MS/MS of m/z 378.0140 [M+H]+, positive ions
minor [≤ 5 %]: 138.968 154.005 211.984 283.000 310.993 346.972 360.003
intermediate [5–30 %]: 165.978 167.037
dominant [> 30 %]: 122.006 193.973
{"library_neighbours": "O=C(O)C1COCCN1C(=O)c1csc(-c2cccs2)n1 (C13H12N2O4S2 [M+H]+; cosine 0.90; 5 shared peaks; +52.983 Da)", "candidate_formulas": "C16H12ClN3O2S2 (+2.1 ppm), C13H3F3N7O2P (+7.8 ppm), C13H5ClF5N5O (-9.4 ppm); 166 CHNOPSFCl formulas within 10 ppm", "formula": "C16H12ClN3O2S2", "fragments": "193.973 C8H4NOS2+; 167.037 C8H8ClN2+; 165.978 C7H4NS2+", "smiles": "CNC(=O)c1ccc(Cl)c(NC(=O)c2csc(-c3cccs3)n2)c1", "instrument": "Bruker timsTOF Pro 2", "collision_energy": "40 eV", "ccs": "191.0"}
